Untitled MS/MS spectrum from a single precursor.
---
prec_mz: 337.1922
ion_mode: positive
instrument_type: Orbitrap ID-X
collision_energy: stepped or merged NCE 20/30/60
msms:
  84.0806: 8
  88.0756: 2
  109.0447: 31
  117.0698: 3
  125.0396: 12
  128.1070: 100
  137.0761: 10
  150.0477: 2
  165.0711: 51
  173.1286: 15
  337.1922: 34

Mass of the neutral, [M+H]+ basis: 337.1922 - 1.0073 = 336.1849 Da
16 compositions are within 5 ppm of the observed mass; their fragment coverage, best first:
C18H25FN2O3 0.0 ppm, 100%
C12H26FN6O2P +3.1 ppm, 77%
C11H22F2N8O2 +4.6 ppm, 77%
C11H25FN8OS -2.0 ppm, 70%
C21H24N2O2 +3.4 ppm, 54%
C18H25FN2O3 was retained as the molecular formula: 0.0 ppm, RDBE 7, best fragment agreement.
Explained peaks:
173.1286 C8H17N2O2+, loss of C10H9FO
165.0711 C10H10FO+, loss of C8H16N2O2
137.0761 C9H10F+, loss of C9H16N2O3
128.1070 C7H14NO+, loss of C11H12FNO2
125.0396 C7H6FO+, loss of C11H20N2O2
109.0447 C7H6F+, loss of C11H20N2O3; fluorobenzyl
84.0806 C5H10N+, loss of C13H16FNO3
Annotation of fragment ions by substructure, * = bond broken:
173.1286 *NC(=O)C(C)(C)N1CCOCC1
165.0711 *C1CCCOc2cc(F)ccc21
128.1070 *C(C)(C)N1CCOCC1
125.0396 *COc1cc(F)ccc1*
Taken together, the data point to CC(C)(C(=O)NC1CCCOc2cc(F)ccc21)N1CCOCC1 (C18H25FN2O3).
